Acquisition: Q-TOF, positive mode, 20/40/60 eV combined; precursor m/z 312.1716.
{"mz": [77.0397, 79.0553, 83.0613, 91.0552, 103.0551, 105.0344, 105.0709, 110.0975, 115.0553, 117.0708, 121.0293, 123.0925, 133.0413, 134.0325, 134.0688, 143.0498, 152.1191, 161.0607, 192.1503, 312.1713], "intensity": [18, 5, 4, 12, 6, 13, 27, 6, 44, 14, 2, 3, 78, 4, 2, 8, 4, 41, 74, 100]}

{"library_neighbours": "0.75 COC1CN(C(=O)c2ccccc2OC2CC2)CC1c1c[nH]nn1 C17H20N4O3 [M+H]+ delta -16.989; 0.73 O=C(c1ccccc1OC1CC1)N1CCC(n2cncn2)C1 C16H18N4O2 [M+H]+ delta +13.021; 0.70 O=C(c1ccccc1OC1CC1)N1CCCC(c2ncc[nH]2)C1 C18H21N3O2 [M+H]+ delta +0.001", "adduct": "[M+H]+", "neutral_mass": "311.1634", "candidate_formulas": "C11H21N9S (+0.8 ppm), C18H21N3O2 (+3.0 ppm), C12H23F2N3O4 (-4.3 ppm), C10H25N5O4S (+5.1 ppm), C13H27FNO4P (-5.9 ppm); 26 CHNOPSFCl formulas within 10 ppm", "formula": "C18H21N3O2", "diagnostic_ions": "105.0344 = benzoyl, 77.0397 = phenyl", "smiles": "Cn1ccnc1C1CCN(C(=O)c2ccccc2OC2CC2)C1"}
